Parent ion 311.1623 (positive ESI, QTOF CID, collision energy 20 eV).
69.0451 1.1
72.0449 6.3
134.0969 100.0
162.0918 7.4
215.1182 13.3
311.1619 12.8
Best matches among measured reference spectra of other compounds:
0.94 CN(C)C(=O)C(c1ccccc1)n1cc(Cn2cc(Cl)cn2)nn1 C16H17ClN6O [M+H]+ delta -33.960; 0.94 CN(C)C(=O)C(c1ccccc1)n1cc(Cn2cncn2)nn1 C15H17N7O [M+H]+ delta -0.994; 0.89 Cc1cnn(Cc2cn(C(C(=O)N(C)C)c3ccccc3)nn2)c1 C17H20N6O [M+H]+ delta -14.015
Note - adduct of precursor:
[M+H]+
Anyone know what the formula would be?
C16H18N6O
Which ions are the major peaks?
162.0918 C10H12NO+; 134.0969 C9H12N+; 72.0449 C3H6NO+
Resolved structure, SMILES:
CN(C)C(=O)C(c1ccccc1)n1cc(Cn2ccnc2)nn1
